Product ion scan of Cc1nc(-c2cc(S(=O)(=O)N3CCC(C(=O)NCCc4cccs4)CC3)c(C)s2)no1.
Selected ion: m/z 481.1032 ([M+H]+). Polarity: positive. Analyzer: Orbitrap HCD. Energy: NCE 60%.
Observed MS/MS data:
m=242.989 i=100 (C8H7N2O3S2+)
m=111.026 i=81 (C6H7S+)
m=195.022 i=69
m=137.017 i=34 (C6H5N2S+)
m=82.065 i=34 (C5H8N+)
m=179.028 i=20 (C8H7N2OS+)
m=207.034 i=15
m=138.001 i=14
m=110.006 i=13
m=163.039 i=11
m=78.034 i=9 (C5H4N+)
m=58.995 i=7
m=84.081 i=7 (C5H10N+)
m=197.038 i=7 (C8H9N2O2S+)
m=93.045 i=6
m=67.054 i=5 (C5H7+)
m=51.023 i=5 (C4H3+)
m=200.979 i=5 (C6H5N2O2S2+)
m=153.996 i=5 (C6H4NO2S+)
m=98.060 i=5 (C5H8NO+)
